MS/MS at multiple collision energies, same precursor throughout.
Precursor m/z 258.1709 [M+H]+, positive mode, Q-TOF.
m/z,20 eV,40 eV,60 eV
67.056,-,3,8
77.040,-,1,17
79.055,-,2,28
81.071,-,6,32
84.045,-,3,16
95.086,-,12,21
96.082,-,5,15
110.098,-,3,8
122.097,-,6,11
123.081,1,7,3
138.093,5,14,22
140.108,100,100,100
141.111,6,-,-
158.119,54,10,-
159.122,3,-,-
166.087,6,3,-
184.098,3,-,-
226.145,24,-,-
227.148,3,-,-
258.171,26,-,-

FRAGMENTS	226.145 C12H20NO3+; 158.119 C8H16NO2+; 140.108 C8H14NO+; 138.093 C8H12NO+; 122.097 C8H12N+; 96.082 C6H10N+; 95.086 C7H11+; 84.045 C4H6NO+
FORMULA	C13H23NO4
SMILES	COC(C)CC(=O)N1CCCCC1CCC(=O)O
